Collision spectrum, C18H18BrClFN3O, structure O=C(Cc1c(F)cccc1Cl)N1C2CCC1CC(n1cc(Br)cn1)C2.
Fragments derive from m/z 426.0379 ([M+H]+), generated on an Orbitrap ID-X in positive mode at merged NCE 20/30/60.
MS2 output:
m/z (Th), relative abundance, annotation
67.0539, 10, C5H7+
68.0491, 10, C4H6N+
93.0695, 5, C7H9+
110.0961, 100, C7H12N+
143.0055, 12, C7H5ClF+
256.0440, 5, C10H15BrN3+
280.0898, 19, C15H16ClFNO+
426.0375, 29, C18H19BrClFN3O+
